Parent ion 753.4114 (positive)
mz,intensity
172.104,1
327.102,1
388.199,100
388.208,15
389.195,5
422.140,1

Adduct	[2M+Na]+
Formula	C22H27N3O2
Precursor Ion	C44H54N6NaO4+
Fragments	388.199 C22H27N3NaO2+
Smiles	c1(CC(=O)NC2CCN(CC(=O)NC3CC3)CC2)ccc2ccccc2c1
Instrument	Bruker timsTOF Pro 2
Collision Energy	40 eV
Ccs	266.6
